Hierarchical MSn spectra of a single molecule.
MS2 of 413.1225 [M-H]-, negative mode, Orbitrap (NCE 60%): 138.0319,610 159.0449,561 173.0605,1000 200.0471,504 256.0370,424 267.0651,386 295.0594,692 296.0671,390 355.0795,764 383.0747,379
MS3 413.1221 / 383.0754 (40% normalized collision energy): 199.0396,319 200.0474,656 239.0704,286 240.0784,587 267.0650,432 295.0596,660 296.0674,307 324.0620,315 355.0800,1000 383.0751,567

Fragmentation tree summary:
C22H21O8-, minus C2H6 gives C20H15O8-
formula	C22H22O8
class	Lignans, neolignans and related compounds / Lignan lactones
smiles	c12c(cc3c(c1O)OCO3)C(c1cc(OC)c(OC)c(OC)c1)C1C(=O)OCC1C2
name	beta-Peltatin
reported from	Podophyllum peltatum, Sinopodophyllum hexandrum, Linum flavum and others
